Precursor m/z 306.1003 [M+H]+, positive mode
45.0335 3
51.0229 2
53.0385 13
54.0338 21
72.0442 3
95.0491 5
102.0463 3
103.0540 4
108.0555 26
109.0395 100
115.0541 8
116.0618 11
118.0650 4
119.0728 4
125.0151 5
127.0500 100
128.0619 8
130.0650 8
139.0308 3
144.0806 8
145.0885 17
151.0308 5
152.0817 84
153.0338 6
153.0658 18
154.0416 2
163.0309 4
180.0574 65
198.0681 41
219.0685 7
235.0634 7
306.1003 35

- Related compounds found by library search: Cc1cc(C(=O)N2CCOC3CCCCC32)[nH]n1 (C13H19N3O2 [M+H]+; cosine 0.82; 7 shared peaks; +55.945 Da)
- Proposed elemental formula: C15H16ClN3O2
- The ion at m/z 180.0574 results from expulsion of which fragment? C5H6N2O2
- double_bond_equivalents: 9
- Proposed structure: Cc1cc(C(=O)N2CCOC(c3ccc(Cl)cc3)C2)n[nH]1
- MS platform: Orbitrap ID-X, MSn scans merged into one pseudo-MS2
- CE: merged NCE 20/30/40/60
